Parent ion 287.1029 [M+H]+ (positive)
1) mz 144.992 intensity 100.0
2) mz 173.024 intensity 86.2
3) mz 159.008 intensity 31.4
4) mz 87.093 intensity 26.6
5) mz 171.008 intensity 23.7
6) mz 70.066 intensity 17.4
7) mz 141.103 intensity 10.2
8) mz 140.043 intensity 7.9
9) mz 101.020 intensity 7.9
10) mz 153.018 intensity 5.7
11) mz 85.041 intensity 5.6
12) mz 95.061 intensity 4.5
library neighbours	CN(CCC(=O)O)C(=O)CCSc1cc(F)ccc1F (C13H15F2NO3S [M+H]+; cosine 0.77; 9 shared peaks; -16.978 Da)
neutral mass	286.0951
candidate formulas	C13H16F2N2OS (+1.7 ppm), C10H14F4N2O3 (+5.5 ppm), C6H13F3N8S (+7.1 ppm); 39 CHNOPSFCl formulas within 10 ppm
formula	C13H16F2N2OS
smiles	NC1CCN(C(=O)CCSc2cc(F)ccc2F)C1
instrument	Bruker timsTOF Pro 2
collision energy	40 eV
ccs	161.7
